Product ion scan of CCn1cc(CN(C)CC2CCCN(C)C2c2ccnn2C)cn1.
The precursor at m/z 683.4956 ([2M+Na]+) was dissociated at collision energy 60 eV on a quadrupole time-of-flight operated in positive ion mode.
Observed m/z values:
MAJOR [30-100%]:
288.220
MODERATE [5-30%]:
143.152
Ion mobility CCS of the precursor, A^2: 262.9
